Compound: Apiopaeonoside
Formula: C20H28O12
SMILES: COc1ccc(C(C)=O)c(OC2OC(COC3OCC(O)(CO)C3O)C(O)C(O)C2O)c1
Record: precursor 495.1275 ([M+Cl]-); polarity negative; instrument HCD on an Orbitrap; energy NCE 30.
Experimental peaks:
(71.0133,55) [C3H3O2-]|(89.0237,124) [C3H5O3-]|(125.0235,77) [C6H5O3-]|(149.0452,49) [C5H9O5-]|(165.0547,1000) [C9H9O3-]|(233.0654,82) [C9H13O7-]|(293.0865,353) [C11H17O9-]
